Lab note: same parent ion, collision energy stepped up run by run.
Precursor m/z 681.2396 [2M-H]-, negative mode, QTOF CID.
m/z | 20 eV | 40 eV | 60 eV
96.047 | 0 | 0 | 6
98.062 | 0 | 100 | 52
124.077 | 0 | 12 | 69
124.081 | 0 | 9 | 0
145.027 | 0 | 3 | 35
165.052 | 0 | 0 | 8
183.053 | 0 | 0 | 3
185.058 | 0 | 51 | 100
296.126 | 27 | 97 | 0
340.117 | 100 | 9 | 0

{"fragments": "185.058 C10H8F3-; 145.027 C7H4F3-; 124.077 C7H10NO-; 98.062 C5H8NO-", "formula": "C17H18F3NO3", "smiles": "O=C(O)C1(C(=O)N2CCC(c3ccccc3C(F)(F)F)C2)CCC1", "name": "1-{3-[2-(trifluoromethyl)phenyl]pyrrolidine-1-carbonyl}cyclobutane-1-carboxylic acid"}
